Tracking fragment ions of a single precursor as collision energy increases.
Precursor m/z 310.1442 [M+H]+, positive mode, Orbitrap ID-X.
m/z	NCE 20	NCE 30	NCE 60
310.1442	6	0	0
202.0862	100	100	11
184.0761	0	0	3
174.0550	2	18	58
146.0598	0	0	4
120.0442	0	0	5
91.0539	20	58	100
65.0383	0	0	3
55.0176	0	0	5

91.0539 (C7H7+) becomes the base peak at high energy, while 202.0862 (C12H12NO2+) holds that role at low energy.
Which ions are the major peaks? 202.0862 C12H12NO2+, 174.0550 C10H8NO2+, 91.0539 C7H7+. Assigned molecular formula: C19H19NO3. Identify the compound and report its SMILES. O=c1c(CCCOCc2ccccc2)c(O)[nH]c2ccccc12.
